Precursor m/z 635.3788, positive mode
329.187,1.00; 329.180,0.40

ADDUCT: [2M+Na]+
FORMULA: C17H26N2O3
INSTRUMENT: Bruker timsTOF Pro 2
COLLISION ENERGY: 20 eV
CCS: 254.0
